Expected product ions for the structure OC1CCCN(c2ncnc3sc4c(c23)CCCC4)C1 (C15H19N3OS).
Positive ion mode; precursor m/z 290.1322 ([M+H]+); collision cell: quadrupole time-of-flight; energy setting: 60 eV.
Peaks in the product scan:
163.0333=92 C8H7N2S+
174.0382=56 C10H8NS+
189.0490=100 C10H9N2S+
190.0462=67 C9H8N3S+
202.0447=73 C10H8N3S+
204.0602=80 C10H10N3S+
218.0758=83 C11H12N3S+
244.0910=77 C13H14N3S+
CCS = 165.6
